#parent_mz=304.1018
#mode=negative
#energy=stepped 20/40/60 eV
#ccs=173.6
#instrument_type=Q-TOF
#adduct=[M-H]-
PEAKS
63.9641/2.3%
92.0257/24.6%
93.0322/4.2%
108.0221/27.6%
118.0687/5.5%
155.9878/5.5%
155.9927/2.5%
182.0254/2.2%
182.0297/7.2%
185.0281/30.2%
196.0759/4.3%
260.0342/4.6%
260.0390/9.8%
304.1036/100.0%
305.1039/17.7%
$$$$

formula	C16H19NO3S
smiles	c1ccccc1C(C)NS(=O)(=O)c1ccc(OCC)cc1
